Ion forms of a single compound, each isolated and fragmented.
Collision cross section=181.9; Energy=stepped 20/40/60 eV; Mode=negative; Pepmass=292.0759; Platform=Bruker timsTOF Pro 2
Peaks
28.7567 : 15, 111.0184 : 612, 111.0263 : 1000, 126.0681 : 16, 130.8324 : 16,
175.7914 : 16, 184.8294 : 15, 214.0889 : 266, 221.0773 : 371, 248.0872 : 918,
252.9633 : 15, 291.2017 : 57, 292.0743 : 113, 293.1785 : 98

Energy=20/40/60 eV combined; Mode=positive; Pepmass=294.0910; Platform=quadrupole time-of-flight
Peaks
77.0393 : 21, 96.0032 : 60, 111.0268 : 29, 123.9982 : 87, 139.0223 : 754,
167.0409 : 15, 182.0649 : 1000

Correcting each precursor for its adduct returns 293.0832 from 292.0759 as [M-H]-, 293.0837 from 294.0910 as [M+H]+.
- Which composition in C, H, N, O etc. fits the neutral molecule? C13H15N3O3S
- MS2 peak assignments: from the [M-H]- precursor, 248.0872 C12H14N3OS-, 111.0263 C6H7S-
- Compound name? 1-{2-[(5-ethylthiophen-2-yl)formamido]ethyl}-1H-imidazole-4-carboxylic acid
- Any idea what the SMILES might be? c1cc(CC)sc1C(=O)NCCn1cnc(C(=O)O)c1
